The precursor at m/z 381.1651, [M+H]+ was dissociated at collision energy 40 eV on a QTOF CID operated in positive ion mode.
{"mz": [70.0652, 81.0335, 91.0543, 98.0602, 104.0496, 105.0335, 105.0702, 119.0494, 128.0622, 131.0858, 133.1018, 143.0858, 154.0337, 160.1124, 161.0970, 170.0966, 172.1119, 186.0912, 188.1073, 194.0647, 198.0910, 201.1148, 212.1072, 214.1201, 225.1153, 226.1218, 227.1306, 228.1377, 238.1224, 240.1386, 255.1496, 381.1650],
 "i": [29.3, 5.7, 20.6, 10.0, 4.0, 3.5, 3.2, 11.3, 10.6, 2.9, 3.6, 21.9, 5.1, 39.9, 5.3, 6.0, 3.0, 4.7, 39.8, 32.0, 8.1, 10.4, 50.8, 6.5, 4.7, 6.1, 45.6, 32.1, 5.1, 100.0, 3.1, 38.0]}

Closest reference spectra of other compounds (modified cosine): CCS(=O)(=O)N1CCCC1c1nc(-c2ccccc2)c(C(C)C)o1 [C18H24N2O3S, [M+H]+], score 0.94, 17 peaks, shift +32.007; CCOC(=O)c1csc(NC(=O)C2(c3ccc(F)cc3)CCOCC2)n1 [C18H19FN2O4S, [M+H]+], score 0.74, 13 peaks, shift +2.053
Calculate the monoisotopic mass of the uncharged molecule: 380.1570
Elemental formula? C19H25FN2O3S
Write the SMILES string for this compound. CC(C)c1oc(C2CCCN2S(=O)(=O)CCCF)nc1-c1ccccc1
